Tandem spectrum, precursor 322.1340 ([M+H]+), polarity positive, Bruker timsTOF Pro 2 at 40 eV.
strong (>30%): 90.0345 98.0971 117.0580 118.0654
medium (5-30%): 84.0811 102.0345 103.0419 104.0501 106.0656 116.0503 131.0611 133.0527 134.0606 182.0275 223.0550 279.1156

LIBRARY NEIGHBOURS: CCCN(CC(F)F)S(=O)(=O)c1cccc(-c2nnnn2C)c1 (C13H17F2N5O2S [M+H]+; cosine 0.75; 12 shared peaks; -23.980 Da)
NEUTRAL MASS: 321.1259
FORMULA: C14H19N5O2S
PRECURSOR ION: C14H20N5O2S+
SMILES: C=C(C)CN(CC)S(=O)(=O)c1cccc(-c2nnnn2C)c1
NAME: N-ethyl-3-(1-methyl-1H-1,2,3,4-tetrazol-5-yl)-N-(2-methylprop-2-en-1-yl)benzene-1-sulfonamide
